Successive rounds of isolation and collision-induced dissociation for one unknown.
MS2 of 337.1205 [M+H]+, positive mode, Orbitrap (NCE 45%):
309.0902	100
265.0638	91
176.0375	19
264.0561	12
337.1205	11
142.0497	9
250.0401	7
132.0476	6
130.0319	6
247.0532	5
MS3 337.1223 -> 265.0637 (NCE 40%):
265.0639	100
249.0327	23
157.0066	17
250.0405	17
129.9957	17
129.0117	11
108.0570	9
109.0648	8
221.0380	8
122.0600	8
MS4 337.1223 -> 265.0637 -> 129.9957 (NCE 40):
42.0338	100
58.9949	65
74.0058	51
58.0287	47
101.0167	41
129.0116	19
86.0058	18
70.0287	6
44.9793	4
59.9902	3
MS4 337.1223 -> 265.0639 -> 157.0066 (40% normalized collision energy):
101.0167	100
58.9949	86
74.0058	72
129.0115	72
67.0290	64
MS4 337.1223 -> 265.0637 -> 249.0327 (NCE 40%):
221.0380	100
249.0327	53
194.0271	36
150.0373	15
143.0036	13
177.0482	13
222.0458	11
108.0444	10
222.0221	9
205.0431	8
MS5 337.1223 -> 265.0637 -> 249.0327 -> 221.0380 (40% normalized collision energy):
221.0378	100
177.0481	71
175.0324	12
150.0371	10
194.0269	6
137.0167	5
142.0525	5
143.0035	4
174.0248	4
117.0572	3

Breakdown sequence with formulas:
C16H21N2O4S+ -(C4H8O)-> C12H13N2O3S+ -(CH4)-> C11H9N2O3S+ -(CO)-> C10H9N2O2S+
- Molecular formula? C16H20N2O4S
- SMILES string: CCOC(=O)c1sc(=Nc2ccc(OC)cc2)n(CCO)c1C
